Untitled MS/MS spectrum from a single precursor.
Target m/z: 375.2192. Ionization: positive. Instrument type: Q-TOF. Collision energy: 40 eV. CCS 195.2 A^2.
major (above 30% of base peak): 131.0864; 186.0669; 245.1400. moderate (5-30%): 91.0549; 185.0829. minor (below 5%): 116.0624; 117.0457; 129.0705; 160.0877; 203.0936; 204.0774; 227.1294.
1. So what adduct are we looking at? [M+H-H2O]+
2. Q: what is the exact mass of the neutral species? 392.2212
3. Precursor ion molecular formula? C23H27N4O+
4. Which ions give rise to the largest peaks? 245.1400 C13H17N4O+, 186.0669 C10H8N3O+
5. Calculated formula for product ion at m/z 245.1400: C13H17N4O+
6. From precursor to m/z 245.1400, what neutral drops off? C10H10
7. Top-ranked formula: C23H28N4O2
8. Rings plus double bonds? 12
9. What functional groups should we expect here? amide; aniline nitrogen; benzene ring; pyridine; piperidine; pyrrolidine
10. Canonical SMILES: CC1CCN(c2cc(C(=O)NC3CCN(C(=O)c4ccccc4)CC3)ccn2)C1
11. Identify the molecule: N-(1-benzoylpiperidin-4-yl)-2-(3-methylpyrrolidin-1-yl)pyridine-4-carboxamide
